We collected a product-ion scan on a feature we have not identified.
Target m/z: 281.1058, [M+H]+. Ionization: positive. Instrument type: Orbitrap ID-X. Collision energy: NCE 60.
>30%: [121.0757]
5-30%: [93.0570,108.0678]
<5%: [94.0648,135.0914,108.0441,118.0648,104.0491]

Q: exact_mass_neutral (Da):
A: 280.0994
Q: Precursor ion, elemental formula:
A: C12H17N4O2S+
Q: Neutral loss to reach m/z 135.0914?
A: C4H6N2O2S
Q: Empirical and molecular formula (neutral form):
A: C12H16N4O2S
Q: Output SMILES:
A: CCN(c1cccnc1C)S(=O)(=O)c1ccnn1C
